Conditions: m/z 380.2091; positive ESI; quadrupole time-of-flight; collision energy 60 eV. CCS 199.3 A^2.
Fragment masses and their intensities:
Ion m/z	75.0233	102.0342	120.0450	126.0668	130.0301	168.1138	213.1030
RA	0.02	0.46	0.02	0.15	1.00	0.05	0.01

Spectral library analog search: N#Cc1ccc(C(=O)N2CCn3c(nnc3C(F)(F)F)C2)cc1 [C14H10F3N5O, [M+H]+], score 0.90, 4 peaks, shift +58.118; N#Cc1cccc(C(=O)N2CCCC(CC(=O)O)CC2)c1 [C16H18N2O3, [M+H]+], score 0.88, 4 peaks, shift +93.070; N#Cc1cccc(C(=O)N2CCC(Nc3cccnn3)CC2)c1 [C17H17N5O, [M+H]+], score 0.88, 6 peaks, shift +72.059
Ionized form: [M+H]+
Formula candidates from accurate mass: C21H25N5O2 (+2.6 ppm), C21H33NOS2 (+3.9 ppm), C15H30ClN5O4 (+8.4 ppm), C13H24F3N9O (-9.9 ppm); 43 CHNOPSFCl formulas within 10 ppm
Give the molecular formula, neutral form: C21H25N5O2
Best-matching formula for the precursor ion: C21H26N5O2+
Functional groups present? amide; nitrile; benzene ring; piperidine
Structure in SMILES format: CC(C)N(C)c1cnn(C2CCCN(C(=O)c3ccc(C#N)cc3)C2)c(=O)c1
Give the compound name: 4-(3-{4-[methyl(propan-2-yl)amino]-6-oxo-1,6-dihydropyridazin-1-yl}piperidine-1-carbonyl)benzonitrile
